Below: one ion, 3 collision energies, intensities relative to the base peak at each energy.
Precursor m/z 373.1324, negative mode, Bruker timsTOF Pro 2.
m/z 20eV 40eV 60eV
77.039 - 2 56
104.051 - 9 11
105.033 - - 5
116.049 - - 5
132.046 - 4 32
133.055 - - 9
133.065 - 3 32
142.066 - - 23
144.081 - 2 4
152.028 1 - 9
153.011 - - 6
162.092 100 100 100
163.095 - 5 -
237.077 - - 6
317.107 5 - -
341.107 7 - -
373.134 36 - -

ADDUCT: [M-H]-
FRAGMENTS: 162.092 C10H12NO-, 142.066 C10H8N-, 133.065 C9H9O-, 132.046 C8H6NO-, 104.051 C7H6N-, 77.039 C6H5-
FORMULA: C20H23ClN2O3
SMILES: CCC(=O)NC(C(=O)NCC(OC)c1ccc(Cl)cc1)c1ccccc1
